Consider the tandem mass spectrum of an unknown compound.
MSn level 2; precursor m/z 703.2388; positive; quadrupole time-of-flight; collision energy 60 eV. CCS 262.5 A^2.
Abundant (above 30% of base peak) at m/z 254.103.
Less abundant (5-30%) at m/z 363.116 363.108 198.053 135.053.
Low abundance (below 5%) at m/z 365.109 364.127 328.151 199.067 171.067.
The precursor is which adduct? [2M+Na]+
What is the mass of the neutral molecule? 340.1245
Which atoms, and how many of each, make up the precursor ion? C38H40N4NaO4S2+
What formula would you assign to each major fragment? 198.053 C10H9NNaO2+, 135.053 C5H8N2NaO+
Interpret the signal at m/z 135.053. C5H8N2NaO+
State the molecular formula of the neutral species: C19H20N2O2S
What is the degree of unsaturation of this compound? 11
Which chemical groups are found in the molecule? amide, thioether, benzene ring
Suggested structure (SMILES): c1cccc(C(Sc2ccccc2)C(=O)NCC(=O)NC2CC2)c1
